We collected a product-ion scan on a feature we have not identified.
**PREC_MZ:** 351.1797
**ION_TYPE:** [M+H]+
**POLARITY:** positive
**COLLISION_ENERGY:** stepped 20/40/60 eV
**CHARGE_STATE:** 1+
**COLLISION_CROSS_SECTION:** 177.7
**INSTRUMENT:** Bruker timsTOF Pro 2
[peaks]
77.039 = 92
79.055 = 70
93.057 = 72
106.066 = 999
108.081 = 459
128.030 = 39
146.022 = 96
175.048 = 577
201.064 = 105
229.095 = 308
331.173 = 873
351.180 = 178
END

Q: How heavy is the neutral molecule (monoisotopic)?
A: 350.1718
Q: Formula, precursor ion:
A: C18H22F3N4+
Q: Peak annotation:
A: 331.173 C18H21F2N4+, 229.095 C11H12F3N2+, 201.064 C9H8F3N2+, 175.048 C7H6F3N2+, 146.022 C6H3F3N+, 108.081 C7H10N+, 106.066 C7H8N+, 77.039 C6H5+
Q: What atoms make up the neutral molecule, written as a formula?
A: C18H21F3N4
Q: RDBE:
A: 9
Q: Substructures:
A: secondary amine, aniline nitrogen, pyridine, piperidine, trifluoromethyl
Q: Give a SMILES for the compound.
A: C1CC(NCc2cccnc2C)CCN1c1ccc(C(F)(F)F)cn1
